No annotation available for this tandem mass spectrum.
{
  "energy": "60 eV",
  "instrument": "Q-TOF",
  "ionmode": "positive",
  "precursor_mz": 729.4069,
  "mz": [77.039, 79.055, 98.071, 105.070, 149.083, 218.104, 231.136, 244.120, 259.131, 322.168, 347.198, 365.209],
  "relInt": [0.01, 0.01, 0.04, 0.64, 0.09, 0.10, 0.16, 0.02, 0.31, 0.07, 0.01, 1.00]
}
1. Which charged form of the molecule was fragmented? [2M+H]+
2. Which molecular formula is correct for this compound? C20H24N6O
3. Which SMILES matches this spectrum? c1(C)cccc(CN2CCN(C(=O)c3nc4nc(C)cc(C)n4n3)CC2)c1
4. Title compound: 1-{5,7-dimethyl-[1,2,4]triazolo[1,5-a]pyrimidine-2-carbonyl}-4-[(3-methylphenyl)methyl]piperazine
